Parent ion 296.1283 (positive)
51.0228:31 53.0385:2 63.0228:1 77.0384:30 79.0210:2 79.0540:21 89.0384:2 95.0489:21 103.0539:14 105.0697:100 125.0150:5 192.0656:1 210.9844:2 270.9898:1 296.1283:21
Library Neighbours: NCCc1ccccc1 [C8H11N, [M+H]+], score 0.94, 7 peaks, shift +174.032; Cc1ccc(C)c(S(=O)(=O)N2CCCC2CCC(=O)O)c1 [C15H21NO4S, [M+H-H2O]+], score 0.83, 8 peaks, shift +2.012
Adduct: [M+H-H2O]+
Neutral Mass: 313.1314
Candidate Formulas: C9H21FN5O4P (+0.2 ppm), C18H19NO4 (+0.6 ppm), C11H19N7O2S (-1.6 ppm), C19H15N5 (-3.7 ppm), C19H20FNS (+4.9 ppm); 18 CHNOPSFCl formulas within 5 ppm
Formula: C18H19NO4
Fragments: 105.0697 C8H9+; 79.0540 C6H7+; 77.0384 C6H5+
Smiles: O=C(O)CCC(=O)Nc1cccc(OCCc2ccccc2)c1
Instrument: Orbitrap ID-X, MSn scans merged into one pseudo-MS2
Collision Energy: merged NCE 20/30/40/60
